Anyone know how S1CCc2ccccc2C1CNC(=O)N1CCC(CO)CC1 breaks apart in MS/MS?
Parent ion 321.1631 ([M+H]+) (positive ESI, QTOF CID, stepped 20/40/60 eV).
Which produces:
abundant:
116.108, 129.070, 142.087, 163.058, 321.164
less abundant:
79.055, 81.070, 98.096, 99.081, 128.062, 165.054
low abundance:
69.070, 82.029, 82.065, 112.077, 117.070, 124.076, 127.054, 135.027, 206.064
CCS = 175.7
